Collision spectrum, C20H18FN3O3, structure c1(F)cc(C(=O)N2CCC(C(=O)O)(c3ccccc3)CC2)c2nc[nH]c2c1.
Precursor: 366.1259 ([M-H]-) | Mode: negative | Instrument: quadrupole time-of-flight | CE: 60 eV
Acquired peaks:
|Mass|abundance|annotation|
|---|---|---|
|115.030|9|C7H3N2-|
|133.020|16|C7H2FN2-|
|134.028|100|C7H3FN2-|
|135.036|96|C7H4FN2-|
|148.044|6||
|160.032|2|C8H3FN3-|
|163.031|4|C8H4FN2O-|
|190.042|2|C9H5FN3O-|
|204.058|4|C10H7FN3O-|
|322.135|5|C19H17FN3O-|
